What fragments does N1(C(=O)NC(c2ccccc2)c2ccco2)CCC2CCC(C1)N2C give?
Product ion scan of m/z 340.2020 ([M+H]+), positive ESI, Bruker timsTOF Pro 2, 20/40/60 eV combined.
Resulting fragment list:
HIGH [> 30 %]: m/z 157.0657 [C11H9O+]
MID [5–30 %]: m/z 127.0549 [C10H7+] 128.0626 [C10H8+] 129.0700 [C10H9+] 340.2037 [C20H26N3O2+]
LOW [≤ 5 %]: m/z 125.0157 155.0270 167.1185 [C9H15N2O+]
